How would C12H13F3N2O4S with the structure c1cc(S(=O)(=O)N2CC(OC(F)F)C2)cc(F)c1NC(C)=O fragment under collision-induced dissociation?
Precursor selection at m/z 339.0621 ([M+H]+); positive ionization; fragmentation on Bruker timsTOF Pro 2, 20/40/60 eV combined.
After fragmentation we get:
83.0298	17	C2H5F2O+
90.0344	15	C3H5FNO+
110.0406	60	C6H5FN+
126.0353	68
152.0509	13	C8H7FNO+
174.0024	53	C6H5FNO2S+
216.0134	100
339.0632	9	C12H14F3N2O4S+
Collision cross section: 173.4
